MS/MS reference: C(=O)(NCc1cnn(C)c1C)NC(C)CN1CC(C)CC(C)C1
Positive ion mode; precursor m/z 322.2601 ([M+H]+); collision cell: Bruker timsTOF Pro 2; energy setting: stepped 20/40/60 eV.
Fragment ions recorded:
101.0719,2 <C4H9N2O+>
109.0770,100 <C6H9N2+>
113.0717,3 <C5H9N2O+>
154.1598,27 <C10H20N+>
171.1862,28 <C10H23N2+>
197.1657,30 <C11H21N2O+>
209.1408,7 <C10H17N4O+>
226.1922,2 <C12H24N3O+>
322.2607,63 <C17H32N5O+>
CCS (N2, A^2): 181.6
